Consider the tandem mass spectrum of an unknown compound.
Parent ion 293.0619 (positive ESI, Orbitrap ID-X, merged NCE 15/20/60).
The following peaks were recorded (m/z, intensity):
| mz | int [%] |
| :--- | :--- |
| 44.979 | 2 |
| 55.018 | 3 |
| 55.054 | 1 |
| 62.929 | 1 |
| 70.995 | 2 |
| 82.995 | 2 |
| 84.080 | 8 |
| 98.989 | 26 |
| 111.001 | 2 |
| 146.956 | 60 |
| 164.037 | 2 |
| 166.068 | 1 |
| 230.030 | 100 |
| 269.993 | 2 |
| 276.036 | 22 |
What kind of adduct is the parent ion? [M+NH4]+. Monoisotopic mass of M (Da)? 275.0286. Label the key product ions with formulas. 276.036 C10H14NO4S2+, 230.030 C9H12NO2S2+, 146.956 C4H3O2S2+. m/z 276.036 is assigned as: C10H14NO4S2+. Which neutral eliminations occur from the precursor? H3N (ammonia from the adduct) to 276.036. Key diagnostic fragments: 84.080 = tetrahydropyridinium (piperidine type). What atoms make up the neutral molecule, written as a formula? C10H13NO4S2. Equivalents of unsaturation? 5. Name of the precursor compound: 1-(thiophene-2-sulfonyl)piperidine-2-carboxylic acid. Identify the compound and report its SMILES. O=C(O)C1CCCCN1S(=O)(=O)c1cccs1.
